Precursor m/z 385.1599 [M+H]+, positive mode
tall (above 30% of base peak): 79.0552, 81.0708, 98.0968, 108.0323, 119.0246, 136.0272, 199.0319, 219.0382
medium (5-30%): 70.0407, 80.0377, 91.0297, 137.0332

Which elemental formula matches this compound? C16H19F3N6O2. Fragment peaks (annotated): 219.0382 C8H6F3N2O2+, 199.0319 C8H5F2N2O2+, 98.0968 C6H12N+, 81.0708 C6H9+, 70.0407 C2H4N3+. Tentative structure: O=C(Nc1ccc(OCC(F)(F)F)nc1)N1CCC(Cn2cncn2)CC1. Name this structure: 4-[(1H-1,2,4-triazol-1-yl)methyl]-N-[6-(2,2,2-trifluoroethoxy)pyridin-3-yl]piperidine-1-carboxamide. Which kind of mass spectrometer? Bruker timsTOF Pro 2. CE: 60 eV. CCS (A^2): 185.6.
